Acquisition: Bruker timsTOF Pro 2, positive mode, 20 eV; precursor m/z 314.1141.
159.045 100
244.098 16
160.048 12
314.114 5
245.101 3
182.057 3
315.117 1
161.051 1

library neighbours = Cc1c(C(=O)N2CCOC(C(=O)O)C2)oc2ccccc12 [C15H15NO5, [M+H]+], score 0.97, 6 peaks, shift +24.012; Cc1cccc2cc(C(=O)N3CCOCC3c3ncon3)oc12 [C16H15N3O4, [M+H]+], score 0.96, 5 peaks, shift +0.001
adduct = [M+H]+
formula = C16H15N3O4
precursor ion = C16H16N3O4+
fragments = 244.098 C14H14NO3+, 182.057 C7H8N3O3+, 159.045 C10H7O2+
smiles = Cc1c(C(=O)N2CCOCC2c2ncon2)oc2ccccc12
